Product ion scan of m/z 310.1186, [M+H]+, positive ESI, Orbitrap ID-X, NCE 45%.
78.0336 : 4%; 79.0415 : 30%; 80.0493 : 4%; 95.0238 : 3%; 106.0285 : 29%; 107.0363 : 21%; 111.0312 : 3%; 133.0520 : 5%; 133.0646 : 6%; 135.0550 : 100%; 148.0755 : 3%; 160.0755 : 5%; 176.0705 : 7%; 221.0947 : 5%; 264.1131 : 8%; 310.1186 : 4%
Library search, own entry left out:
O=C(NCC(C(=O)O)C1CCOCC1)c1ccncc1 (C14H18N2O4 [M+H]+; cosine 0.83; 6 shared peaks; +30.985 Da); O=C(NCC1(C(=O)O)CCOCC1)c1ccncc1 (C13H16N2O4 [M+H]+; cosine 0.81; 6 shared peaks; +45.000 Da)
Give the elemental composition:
C17H15N3O3
Write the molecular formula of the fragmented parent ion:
C17H16N3O3+
Which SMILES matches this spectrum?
COc1ccc(-c2cc(CNC(=O)c3ccncc3)no2)cc1
